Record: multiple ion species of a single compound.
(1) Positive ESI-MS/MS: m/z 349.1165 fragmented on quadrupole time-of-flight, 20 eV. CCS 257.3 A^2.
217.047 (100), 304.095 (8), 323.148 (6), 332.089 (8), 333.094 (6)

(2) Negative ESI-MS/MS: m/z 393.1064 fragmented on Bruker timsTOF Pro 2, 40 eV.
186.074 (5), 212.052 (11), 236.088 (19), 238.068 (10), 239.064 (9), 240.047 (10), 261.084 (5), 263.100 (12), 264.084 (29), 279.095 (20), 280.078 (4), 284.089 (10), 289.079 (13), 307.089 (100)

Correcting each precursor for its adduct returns 348.1092 from 349.1165 as [M+H]+; 348.1082 from 393.1064 as [M+HCOO]-.
Molecular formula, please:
C18H15F3N2O2
Peak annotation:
from the [M+HCOO]- precursor, 307.089 C18H12FN2O2-, 289.079 C15H11F2N2O2-, 284.089 C17H12F2NO-, 263.100 C14H13F2N2O-, 238.068 C15H9FNO-
Which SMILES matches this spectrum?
NC(=O)C1CC(F)CN1C(=O)c1ccc(-c2ccc(F)cc2)cc1F
